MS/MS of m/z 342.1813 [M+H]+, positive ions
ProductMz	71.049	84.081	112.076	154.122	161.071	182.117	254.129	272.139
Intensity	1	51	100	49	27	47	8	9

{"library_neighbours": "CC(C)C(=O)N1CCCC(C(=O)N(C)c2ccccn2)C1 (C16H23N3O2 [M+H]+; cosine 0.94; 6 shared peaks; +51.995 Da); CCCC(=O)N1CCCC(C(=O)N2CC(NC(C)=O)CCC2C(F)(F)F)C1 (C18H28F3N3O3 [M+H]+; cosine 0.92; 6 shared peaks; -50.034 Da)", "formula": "C19H23N3O3", "precursor_ion": "C19H24N3O3+", "smiles": "CCCC(=O)N1CCCC(C(=O)Nc2cccc3c(=O)[nH]ccc23)C1", "instrument": "Orbitrap ID-X", "collision_energy": "30% (normalized)"}
